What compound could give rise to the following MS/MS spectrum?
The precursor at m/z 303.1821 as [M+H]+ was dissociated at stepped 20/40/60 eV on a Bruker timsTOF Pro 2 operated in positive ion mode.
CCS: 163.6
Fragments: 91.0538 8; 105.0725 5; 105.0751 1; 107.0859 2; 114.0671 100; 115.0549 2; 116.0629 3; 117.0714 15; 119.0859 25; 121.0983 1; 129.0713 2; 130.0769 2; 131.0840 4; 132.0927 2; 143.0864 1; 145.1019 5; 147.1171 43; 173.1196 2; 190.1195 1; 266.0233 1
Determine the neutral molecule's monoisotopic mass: 302.1743
Best-matching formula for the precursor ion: C16H23N4O2+
Label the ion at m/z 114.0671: C4H8N3O+
Give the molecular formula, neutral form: C16H22N4O2
How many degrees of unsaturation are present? 8
Structure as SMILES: Cc1cc(C)c(CCNC(=O)NCc2noc(C)n2)c(C)c1
